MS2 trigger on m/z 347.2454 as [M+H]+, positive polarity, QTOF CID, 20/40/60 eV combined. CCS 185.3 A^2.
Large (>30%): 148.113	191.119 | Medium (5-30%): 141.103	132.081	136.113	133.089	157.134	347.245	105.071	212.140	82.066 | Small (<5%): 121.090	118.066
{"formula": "C19H30N4O2", "smiles": "CC(=O)N1CCC(CN(C)C(=O)NCc2ccc(C)cc2N(C)C)C1", "name": "3-[(1-acetylpyrrolidin-3-yl)methyl]-1-{[2-(dimethylamino)-4-methylphenyl]methyl}-3-methylurea"}
